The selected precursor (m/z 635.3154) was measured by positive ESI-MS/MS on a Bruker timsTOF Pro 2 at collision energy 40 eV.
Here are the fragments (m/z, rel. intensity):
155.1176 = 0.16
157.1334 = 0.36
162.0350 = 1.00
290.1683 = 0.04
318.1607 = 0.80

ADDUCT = [2M+H]+
FORMULA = C17H20FN3O2
FRAGMENTS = 318.1607 C17H21FN3O2+, 162.0350 C9H5FNO+, 157.1334 C8H17N2O+, 155.1176 C8H15N2O+
SMILES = CCCN1CCCN(C(=O)c2cc3c(F)cccc3[nH]2)CC1=O
NAME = 4-(4-fluoro-1H-indole-2-carbonyl)-1-propyl-1,4-diazepan-2-one
